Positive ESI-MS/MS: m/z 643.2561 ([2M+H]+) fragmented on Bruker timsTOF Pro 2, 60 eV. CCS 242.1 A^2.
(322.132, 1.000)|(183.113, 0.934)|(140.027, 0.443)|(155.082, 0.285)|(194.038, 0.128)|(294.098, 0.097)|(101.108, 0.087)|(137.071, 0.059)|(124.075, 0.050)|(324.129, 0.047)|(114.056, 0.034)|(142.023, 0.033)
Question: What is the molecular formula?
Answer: C16H20ClN3O2
Question: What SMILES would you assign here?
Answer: CN(C(=O)C1CC(=O)N(c2ccccc2Cl)C1)C1CCNC1
